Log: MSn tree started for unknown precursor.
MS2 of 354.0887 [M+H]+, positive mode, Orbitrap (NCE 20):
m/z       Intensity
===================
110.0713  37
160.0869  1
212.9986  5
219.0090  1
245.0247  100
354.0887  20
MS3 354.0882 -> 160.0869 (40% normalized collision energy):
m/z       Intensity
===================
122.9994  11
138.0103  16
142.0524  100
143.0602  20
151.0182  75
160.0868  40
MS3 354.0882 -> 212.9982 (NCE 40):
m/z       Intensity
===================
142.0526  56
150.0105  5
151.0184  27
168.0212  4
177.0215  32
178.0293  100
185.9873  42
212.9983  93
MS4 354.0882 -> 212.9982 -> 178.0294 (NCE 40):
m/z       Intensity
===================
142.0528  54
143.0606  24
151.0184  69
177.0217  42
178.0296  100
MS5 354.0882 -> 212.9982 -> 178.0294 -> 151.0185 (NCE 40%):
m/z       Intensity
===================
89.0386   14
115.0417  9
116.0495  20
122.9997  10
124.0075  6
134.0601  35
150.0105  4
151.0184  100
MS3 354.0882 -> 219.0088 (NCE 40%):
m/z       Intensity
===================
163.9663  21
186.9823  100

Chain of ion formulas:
C15H18Cl2N5O+ -(C6H8Cl2N2O)-> C9H10N3+
C15H18Cl2N5O+ -(C6H11N3O)-> C9H7Cl2N2+ -(Cl)-> C9H7ClN2+ -(CHN)-> C8H6ClN+
C15H18Cl2N5O+ -(C7H9N3)-> C8H9Cl2N2O+
What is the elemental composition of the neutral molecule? C15H17Cl2N5O. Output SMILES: COC1CC(c2nnc3n2CCC3)N(c2ncc(Cl)cc2Cl)C1.
